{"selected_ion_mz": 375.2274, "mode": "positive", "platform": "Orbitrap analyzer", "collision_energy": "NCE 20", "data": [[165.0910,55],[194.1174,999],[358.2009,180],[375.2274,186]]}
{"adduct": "[M+H]+", "neutral_mass": "374.2206", "formula": "C21H30N2O4", "smiles": "COc1cc(CCN)c(Cc2cc(OC)c(OC)cc2CCN)cc1OC"}
